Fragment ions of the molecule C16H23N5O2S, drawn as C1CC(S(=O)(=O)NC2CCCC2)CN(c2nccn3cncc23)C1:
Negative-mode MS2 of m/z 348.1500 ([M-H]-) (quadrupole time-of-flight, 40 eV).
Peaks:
Mass         rel_int      Annotation
======================================
63.9621      124          O2S-
64.9701      75           HO2S-
92.0257      33
133.0511     29           C6H5N4-
148.0442     1000         C5H10NO2S-
202.0931     30
284.1873     79
